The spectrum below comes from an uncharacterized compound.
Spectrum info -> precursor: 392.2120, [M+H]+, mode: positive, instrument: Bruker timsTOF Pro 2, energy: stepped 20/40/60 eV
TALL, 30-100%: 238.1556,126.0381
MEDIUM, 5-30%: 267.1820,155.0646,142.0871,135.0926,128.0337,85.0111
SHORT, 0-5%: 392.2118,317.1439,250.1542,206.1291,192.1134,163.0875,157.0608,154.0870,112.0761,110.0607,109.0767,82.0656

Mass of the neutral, [M+H]+ basis: 392.2120 - 1.0073 = 391.2047 Da
With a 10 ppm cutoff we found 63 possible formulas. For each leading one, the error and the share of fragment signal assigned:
C19H29N5O2S +1.3 ppm, 100%
C16H30FN5O3S -1.6 ppm, 100%
C17H34N3O3PS -2.9 ppm, 100%
C16H27F2N5O4 +4.1 ppm, 100%
While C19H29N5O2S and C16H27F2N5O4 explain an equal share of the peaks, the assignment goes to C19H29N5O2S (+1.3 ppm, RDBE 8).
Working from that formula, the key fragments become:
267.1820 C13H23N4O2+, loss of C6H7NS
238.1556 C12H20N3O2+, loss of C7H10N2S
155.0646 C7H11N2S+, loss of C12H19N3O2
142.0871 C7H12NO2+, loss of C12H18N4S
135.0926 C8H11N2+, loss of C11H19N3O2S
126.0381 C6H8NS+, loss of C13H22N4O2
110.0607 C6H8NO+, loss of C13H22N4OS
Possible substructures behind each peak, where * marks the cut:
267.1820 *NCC1CC(=O)N(CCOC)C1c1cnn(C)c1C
238.1556 *C1CC(=O)N(CCOC)C1c1cnn(C)c1C
155.0646 *CNCc1sc(C)nc1C
142.0871 *C1CC(=O)N(CCOC)C1*
With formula C19H29N5O2S, the structure that explains the spectrum is COCCN1C(=O)CC(CNCc2sc(C)nc2C)C1c1cnn(C)c1C.
